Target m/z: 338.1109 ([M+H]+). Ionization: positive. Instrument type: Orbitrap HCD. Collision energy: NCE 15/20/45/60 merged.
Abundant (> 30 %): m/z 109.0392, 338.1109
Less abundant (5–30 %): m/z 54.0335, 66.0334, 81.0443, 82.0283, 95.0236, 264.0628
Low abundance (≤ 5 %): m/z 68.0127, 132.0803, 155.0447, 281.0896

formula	C16H14F3N3O2
smiles	COc1nccc(C(=O)N2CCC(C(F)(F)F)c3ccccc32)n1
